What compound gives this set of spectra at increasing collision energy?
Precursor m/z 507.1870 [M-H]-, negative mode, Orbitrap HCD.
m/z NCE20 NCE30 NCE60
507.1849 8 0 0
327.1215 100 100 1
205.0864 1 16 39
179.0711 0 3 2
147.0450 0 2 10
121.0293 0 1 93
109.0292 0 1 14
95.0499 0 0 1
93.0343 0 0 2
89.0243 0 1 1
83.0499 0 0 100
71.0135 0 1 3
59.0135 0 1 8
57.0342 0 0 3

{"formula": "C25H32O11", "name": "Hirsutanonol5-O-glucoside", "smiles": "O=C(CCc1ccc(O)c(O)c1)CC(CCc1ccc(O)c(O)c1)OC1OC(CO)C(O)C(O)C1O", "reported_from": "Alnus serrulatoides, Alnus japonica, Alnus rubra, Alnus hirsuta and 1 more"}
